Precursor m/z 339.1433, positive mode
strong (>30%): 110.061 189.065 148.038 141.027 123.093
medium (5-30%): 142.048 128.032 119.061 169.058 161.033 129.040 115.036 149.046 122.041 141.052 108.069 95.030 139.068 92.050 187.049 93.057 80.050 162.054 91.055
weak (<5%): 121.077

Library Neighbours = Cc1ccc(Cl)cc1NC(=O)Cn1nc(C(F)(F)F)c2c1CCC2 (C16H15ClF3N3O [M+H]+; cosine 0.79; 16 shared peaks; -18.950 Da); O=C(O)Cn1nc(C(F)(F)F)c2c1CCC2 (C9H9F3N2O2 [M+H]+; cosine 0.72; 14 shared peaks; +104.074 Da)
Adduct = [M+H]+
Candidate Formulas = C12H23ClN4O5 (+1.0 ppm), C16H17F3N4O (+1.7 ppm), C14H22N6S2 (+3.8 ppm), C21H22O2S (+5.8 ppm), C11H24ClN6O2P (-7.9 ppm); 56 CHNOPSFCl formulas within 10 ppm
Formula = C16H17F3N4O
Fragments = 189.065 C8H8F3N2+, 187.049 C8H6F3N2+, 161.033 C6H4F3N2+, 121.077 C7H9N2+, 80.050 C5H6N+
Rdbe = 9
Smiles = Cc1cc(N(C)C(=O)Cn2nc(C(F)(F)F)c3c2CCC3)ccn1
Instrument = Bruker timsTOF Pro 2
Collision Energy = 60 eV
Ccs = 173.4
